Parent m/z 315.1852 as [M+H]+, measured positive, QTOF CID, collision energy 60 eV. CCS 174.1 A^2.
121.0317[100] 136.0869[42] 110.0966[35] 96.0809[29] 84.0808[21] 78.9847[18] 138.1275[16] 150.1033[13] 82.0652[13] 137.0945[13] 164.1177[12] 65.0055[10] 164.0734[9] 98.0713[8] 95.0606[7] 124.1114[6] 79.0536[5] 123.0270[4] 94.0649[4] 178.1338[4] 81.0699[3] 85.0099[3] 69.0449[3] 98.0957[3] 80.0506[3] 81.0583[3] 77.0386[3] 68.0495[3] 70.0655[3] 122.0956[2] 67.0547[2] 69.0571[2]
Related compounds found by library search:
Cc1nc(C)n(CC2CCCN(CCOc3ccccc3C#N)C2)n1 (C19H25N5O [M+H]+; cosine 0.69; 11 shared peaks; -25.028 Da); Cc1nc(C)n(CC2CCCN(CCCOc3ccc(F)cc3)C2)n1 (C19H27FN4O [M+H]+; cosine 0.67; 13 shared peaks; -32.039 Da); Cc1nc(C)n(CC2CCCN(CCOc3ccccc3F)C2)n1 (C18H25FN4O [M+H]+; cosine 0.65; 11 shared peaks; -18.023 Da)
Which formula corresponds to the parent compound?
C14H26N4O2S
Putative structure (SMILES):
Cc1nc(C)n(CC2CCCN(CCCS(C)(=O)=O)C2)n1
